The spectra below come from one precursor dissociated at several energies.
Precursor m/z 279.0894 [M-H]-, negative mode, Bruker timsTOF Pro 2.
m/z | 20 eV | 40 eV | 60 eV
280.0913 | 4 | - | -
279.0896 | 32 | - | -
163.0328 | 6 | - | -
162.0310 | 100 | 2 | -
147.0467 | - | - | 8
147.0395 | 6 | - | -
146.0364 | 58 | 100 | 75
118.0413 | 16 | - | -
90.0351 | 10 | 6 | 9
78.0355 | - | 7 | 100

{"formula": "C15H12N4O2", "smiles": "Cc1ccc(-c2nonc2NC(=O)c2cccnc2)cc1"}
